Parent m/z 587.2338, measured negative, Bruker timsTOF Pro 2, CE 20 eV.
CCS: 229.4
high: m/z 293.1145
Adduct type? [2M-H]-. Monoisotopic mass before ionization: 294.1216. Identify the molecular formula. C14H18N2O5. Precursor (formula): C28H35N4O10-. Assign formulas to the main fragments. 293.1145 C14H17N2O5-.
